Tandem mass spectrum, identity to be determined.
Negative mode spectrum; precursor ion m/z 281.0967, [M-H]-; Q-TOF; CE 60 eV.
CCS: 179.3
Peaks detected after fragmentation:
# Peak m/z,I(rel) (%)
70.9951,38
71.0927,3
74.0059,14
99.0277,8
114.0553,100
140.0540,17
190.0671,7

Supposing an [M-H]- ion, M works out to 281.0967 + 1.0073 = 282.1040 Da.
formula_candidates=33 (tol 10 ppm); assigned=C13H18N2O3S; error=+0.6 ppm; rdbe=6
Fragment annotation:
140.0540 C7H10NS-, loss of C6H7NO3
114.0553 C5H8NO2-, loss of C8H9NOS
Rough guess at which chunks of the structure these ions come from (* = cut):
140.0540 *CCCc1csc(C)n1
114.0553 *N1CCC(C(=O)O)C1
Identified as Cc1nc(CCCC(=O)N2CCC(C(=O)O)C2)cs1 (molecular formula C13H18N2O3S).
